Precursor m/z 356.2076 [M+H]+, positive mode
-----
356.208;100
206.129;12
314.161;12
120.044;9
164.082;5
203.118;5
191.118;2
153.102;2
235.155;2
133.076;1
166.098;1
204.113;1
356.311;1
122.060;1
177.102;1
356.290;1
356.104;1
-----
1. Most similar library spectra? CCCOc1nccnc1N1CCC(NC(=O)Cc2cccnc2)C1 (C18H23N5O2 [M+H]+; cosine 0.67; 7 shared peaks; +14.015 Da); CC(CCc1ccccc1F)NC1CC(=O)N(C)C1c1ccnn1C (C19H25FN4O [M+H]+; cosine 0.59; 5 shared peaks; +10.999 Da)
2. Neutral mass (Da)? 355.2008
3. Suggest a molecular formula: C19H25N5O2
4. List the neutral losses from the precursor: C3H6 (propene) to 314.161
5. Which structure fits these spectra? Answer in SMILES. CCCOc1nccnc1N1CCC(N(C)C(=O)c2ccc(C)nc2)C1
6. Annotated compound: N,6-DIMETHYL-N-[1-(3-PROPOXYPYRAZIN-2-YL)PYRROLIDIN-3-YL]PYRIDINE-3-CARBOXAMIDE
7. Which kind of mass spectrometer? Orbitrap ID-X
8. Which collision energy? NCE 20%
